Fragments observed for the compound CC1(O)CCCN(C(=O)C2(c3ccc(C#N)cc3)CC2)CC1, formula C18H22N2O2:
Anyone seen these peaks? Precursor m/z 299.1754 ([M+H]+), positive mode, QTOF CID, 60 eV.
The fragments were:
(89.039, 12)
(91.055, 2)
(115.055, 100)
(116.051, 53)
(140.051, 43)
(142.066, 20)
